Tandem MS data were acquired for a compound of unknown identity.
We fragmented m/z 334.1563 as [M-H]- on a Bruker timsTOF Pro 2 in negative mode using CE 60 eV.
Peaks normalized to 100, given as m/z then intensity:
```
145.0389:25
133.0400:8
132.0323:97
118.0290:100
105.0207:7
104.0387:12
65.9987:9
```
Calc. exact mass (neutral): 335.1634
Report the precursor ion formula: C20H20N3O2-
For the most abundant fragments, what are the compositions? 145.0389 C8H5N2O-; 133.0400 C7H5N2O-; 132.0323 C7H4N2O-; 118.0290 C7H4NO-; 105.0207 C6H3NO-; 104.0387 C6H4N2-
What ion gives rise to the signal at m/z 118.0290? C7H4NO-
Loss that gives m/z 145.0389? C12H15NO
Q: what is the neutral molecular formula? C20H21N3O2
Degrees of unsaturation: 12
Which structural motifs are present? amide, nitrile, benzene ring, pyridine
2D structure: Cc1ccn(CC(=O)N(C)C2CCCc3ccccc32)c(=O)c1C#N
